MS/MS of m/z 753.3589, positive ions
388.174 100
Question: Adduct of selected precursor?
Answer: [2M+Na]+
Question: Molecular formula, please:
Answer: C20H23N5O2
Question: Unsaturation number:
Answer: 12
Question: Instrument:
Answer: Bruker timsTOF Pro 2
Question: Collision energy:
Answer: 20 eV
Question: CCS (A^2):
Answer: 265.1
